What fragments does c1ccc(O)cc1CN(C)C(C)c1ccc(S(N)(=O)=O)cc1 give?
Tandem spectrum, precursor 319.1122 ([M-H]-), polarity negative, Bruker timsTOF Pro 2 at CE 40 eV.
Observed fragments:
Major at m/z 182.029, 183.037, 197.040.
Moderate at m/z 107.050, 118.067, 211.055, 133.077, 319.112, 213.070, 106.043.
Minor at m/z 147.093, 134.062, 117.046, 136.077.
